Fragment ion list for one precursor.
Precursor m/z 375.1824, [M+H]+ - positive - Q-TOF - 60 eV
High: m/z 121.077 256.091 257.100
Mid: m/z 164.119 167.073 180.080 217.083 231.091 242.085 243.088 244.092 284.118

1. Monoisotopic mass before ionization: 374.1743
2. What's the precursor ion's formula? C22H23N4O2+
3. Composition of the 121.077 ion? C7H9N2+
4. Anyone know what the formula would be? C22H22N4O2
5. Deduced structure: CCN1CC(=Cc2cnn3c2CCC3)c2nc3ccccc3c(C(=O)O)c2C1
